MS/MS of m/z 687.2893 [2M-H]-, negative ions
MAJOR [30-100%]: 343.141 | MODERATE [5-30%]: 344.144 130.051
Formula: C17H20N4O4
Smiles: c1ccccc1-n1ncc(NC(=O)N2CCOC(C(=O)O)C2)c1CC
Instrument: Bruker timsTOF Pro 2
Collision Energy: 20 eV
Ccs: 253.5
